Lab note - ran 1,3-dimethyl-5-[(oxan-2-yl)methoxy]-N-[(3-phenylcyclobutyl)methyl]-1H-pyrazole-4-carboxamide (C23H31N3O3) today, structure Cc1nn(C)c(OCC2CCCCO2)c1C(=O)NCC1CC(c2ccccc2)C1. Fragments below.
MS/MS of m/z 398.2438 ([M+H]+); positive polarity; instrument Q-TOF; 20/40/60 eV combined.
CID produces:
strong (>30%): 91.0548 [C7H7+] 99.0810 [C6H11O+] 138.0665 [C6H8N3O+] 139.0511 [C6H7N2O2+] 300.1715 [C17H22N3O2+] 398.2443 [C23H32N3O3+]
medium (5-30%): 113.0714 [C5H9N2O+] 145.1015 [C11H13+] 162.1282 [C11H16N+] 211.1444 [C11H19N2O2+] 237.1238 [C12H17N2O3+]
Collision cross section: 196.7
